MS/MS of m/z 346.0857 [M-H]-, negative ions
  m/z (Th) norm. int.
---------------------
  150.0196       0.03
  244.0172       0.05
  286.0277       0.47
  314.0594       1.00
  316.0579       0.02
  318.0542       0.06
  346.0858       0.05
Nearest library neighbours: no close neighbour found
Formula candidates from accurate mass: C18H18ClNO4 (+1.6 ppm), C10H16F3N3O7 (-3.0 ppm), C24H13NO2 (-4.8 ppm), C11H23ClNO7P (+8.4 ppm); 85 CHNOPSFCl formulas within 10 ppm
Elemental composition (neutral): C18H18ClNO4
Functional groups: ester, amide, methoxy, benzene ring, furan, aryl chloride
Proper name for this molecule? methyl 2-(3-{[1-(4-chlorophenyl)cyclobutyl]carbamoyl}furan-2-yl)acetate
Inferred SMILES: N(C(=O)c1ccoc1CC(=O)OC)C1(c2ccc(Cl)cc2)CCC1
Instrument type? Bruker timsTOF Pro 2
CE: 20 eV
Collision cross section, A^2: 181.7
